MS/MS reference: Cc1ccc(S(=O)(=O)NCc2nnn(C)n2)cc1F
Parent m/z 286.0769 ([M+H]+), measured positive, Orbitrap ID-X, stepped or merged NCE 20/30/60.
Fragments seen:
mz,intensity
69.045,45
93.057,68
109.044,100
127.055,27
137.051,48
173.007,42
286.077,43
